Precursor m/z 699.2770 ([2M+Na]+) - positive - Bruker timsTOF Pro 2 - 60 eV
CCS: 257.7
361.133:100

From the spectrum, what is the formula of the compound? C20H19FN2O2.
